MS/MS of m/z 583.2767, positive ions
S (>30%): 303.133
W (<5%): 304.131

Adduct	[2M+Na]+
Formula	C15H16N6
Fragments	303.133 C15H16N6Na+
Rdbe	11
Instrument	Bruker timsTOF Pro 2
Collision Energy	60 eV
Ccs	292.1
